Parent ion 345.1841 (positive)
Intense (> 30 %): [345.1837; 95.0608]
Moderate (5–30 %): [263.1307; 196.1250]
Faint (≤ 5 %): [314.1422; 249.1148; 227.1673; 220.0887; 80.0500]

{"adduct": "[M+H]+", "candidate_formulas": "C17H21FN6O (+2.1 ppm), C18H29ClO4 (+4.0 ppm), C18H26F2O4 (-9.0 ppm), C19H24N2O4 (+9.3 ppm); 51 CHNOPSFCl formulas within 10 ppm", "formula": "C17H21FN6O", "fragments": "263.1307 C13H16FN4O+, 249.1148 C12H14FN4O+, 196.1250 C10H15FN3+, 95.0608 C5H7N2+", "smiles": "CN(CC1CC(F)CN1Cc1ccnn1C)C(=O)c1c[nH]c(C#N)c1", "instrument": "Bruker timsTOF Pro 2", "collision_energy": "20 eV", "ccs": "182.3"}
